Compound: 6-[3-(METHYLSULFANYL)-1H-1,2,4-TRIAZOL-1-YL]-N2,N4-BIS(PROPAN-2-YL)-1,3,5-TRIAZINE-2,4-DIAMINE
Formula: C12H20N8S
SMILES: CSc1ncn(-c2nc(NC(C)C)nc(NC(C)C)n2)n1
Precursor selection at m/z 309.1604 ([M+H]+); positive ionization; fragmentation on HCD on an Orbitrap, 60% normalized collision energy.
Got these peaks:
| m/z | rel. int. | ion |
|---|---|---|
| 43.0289 | 19 |  |
| 68.0240 | 100 | C2H2N3+ |
| 86.0345 | 9 |  |
| 89.0164 | 36 |  |
| 110.0458 | 61 |  |
| 116.0273 | 15 | C3H6N3S+ |
| 128.0563 | 17 |  |
| 137.0567 | 90 |  |
| 152.0676 | 38 |  |
| 152.0926 | 10 | C6H10N5+ |
| 156.0334 | 10 |  |
| 158.0491 | 17 |  |
| 183.0446 | 48 |  |
| 198.0555 | 21 |  |
| 208.0399 | 30 | C6H6N7S+ |
| 225.0666 | 17 | C6H9N8S+ |
